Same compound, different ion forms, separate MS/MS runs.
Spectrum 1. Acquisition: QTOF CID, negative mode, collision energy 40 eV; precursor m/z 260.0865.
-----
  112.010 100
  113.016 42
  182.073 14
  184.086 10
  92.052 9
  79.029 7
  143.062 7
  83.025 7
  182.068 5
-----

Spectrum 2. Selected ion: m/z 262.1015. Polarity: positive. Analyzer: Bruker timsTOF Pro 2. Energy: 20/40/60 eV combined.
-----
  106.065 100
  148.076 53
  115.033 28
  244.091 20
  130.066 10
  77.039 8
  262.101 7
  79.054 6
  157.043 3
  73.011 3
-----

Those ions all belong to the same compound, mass 261.0938 from 260.0865 as [M-H]-, 261.0942 from 262.1015 as [M+H]+.
Deduce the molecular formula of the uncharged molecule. C13H15N3OS. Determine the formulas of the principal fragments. from the [M+H]+ precursor, 244.091 C13H14N3S+; 148.076 C9H10NO+; 130.066 C9H8N+; 115.033 C4H7N2S+; 106.065 C7H8N+. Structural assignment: c1nc(NCc2ccccc2NC(C)=O)sc1C. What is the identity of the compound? N-(2-{[(5-methyl-1,3-thiazol-2-yl)amino]methyl}phenyl)acetamide.
